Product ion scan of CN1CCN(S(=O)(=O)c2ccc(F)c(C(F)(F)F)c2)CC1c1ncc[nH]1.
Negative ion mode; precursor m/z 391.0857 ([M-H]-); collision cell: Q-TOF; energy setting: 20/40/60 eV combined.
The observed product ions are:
mz,intensity
391.086,999
163.018,584
226.980,361
241.991,288
122.072,202
178.028,130
107.049,104
371.080,61
327.124,51
143.011,50
CCS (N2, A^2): 175.9
